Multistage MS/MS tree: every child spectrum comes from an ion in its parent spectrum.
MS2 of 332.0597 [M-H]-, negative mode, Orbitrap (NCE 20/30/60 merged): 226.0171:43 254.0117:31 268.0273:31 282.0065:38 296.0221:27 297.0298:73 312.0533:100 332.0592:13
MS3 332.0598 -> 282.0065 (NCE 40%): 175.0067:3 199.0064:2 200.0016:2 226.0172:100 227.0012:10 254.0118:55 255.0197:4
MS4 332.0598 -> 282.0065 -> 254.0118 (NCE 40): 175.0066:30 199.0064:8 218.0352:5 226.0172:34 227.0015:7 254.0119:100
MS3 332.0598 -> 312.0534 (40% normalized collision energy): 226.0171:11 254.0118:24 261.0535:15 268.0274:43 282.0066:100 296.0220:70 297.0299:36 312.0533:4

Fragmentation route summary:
C16H12ClFN3O2- -(C2H7F)-> C14H5ClN3O2- -(CO)-> C13H5ClN3O-
C16H12ClFN3O2- -(FH)-> C16H11ClN3O2-
MolecularFormula:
C16H13ClFN3O2
Putative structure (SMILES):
COc1cc2ncnc(Nc3ccc(Cl)cc3F)c2cc1OC
